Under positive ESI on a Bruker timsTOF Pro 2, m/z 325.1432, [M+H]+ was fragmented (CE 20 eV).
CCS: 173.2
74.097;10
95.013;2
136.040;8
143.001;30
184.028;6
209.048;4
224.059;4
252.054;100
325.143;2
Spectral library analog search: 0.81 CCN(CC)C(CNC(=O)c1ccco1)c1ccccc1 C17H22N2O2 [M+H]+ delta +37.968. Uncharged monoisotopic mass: 324.1353. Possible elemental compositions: C15H21ClN4O2 (+1.9 ppm), C18H25FS2 (-6.9 ppm), C16H16N6O2 (+7.6 ppm); 48 CHNOPSFCl formulas within 10 ppm. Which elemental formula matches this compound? C15H21ClN4O2. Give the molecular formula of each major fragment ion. 252.054 C11H11ClN3O2+; 224.059 C10H11ClN3O+; 184.028 C7H7ClN3O+; 143.001 C5H4ClN2O+; 136.040 C7H6NO2+; 74.097 C4H12N+. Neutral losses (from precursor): C4H11N (diethylamine) to 252.054. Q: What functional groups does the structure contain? amide; tertiary amine; furan; pyrazole; aryl chloride. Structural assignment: c1(C(=O)NCC(c2ccco2)N(CC)CC)c(Cl)cnn1C.
